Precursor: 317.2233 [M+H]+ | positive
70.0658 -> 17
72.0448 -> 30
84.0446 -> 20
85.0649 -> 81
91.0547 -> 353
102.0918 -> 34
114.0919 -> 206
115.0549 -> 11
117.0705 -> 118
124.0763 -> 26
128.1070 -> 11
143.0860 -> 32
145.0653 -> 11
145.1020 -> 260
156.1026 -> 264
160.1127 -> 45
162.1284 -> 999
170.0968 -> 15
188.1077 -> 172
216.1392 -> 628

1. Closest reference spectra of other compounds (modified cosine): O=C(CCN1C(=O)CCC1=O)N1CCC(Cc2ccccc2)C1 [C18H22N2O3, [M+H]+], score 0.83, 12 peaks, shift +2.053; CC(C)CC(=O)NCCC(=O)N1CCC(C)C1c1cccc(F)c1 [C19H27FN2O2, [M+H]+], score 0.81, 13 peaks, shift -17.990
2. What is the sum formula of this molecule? C19H28N2O2
3. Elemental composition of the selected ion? C19H29N2O2+
4. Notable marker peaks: 91.0547 = benzyl/tropylium
5. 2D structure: CC(C)(C)C(=O)NCCC(=O)N1CCCC1Cc1ccccc1
6. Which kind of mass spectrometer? Bruker timsTOF Pro 2
7. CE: 40 eV
8. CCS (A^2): 178.8
